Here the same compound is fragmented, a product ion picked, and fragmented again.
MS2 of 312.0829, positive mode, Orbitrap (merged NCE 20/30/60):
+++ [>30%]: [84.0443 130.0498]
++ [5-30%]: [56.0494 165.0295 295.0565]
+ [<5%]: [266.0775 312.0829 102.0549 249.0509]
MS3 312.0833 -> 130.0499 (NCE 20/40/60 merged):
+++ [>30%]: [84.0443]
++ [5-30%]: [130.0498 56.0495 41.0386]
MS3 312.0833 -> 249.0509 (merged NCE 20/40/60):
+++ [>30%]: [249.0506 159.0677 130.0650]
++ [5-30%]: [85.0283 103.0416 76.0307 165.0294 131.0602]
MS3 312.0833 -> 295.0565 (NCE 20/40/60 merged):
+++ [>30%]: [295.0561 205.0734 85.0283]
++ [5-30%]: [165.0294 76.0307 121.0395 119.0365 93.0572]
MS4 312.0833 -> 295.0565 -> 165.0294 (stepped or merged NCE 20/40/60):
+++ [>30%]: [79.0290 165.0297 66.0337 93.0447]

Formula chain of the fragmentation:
C12H14N3O7+ -(C7H6N2O4)-> C5H8NO3+
C12H14N3O7+ -(CH5NO2)-> C11H9N2O5+
C12H14N3O7+ -(H3N)-> C12H11N2O7+ -(C5H6O4)-> C7H5N2O3+
Which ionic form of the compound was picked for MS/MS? [M+H]+
So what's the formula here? C12H13N3O7
Structural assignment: NC(CCC(=O)Nc1ccc([N+](=O)[O-])c(C(=O)O)c1)C(=O)O
